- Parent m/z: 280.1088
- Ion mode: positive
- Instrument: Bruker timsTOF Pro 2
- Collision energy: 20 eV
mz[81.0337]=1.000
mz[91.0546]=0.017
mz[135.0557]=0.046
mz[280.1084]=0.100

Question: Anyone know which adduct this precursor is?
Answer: [M+H]+
Question: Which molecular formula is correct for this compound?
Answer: C16H13N3O2
Question: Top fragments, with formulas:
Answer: 135.0557 C7H7N2O+; 81.0337 C5H5O+
Question: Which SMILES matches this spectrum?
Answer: N#Cc1nc(Cc2ccccc2)oc1NCc1ccco1
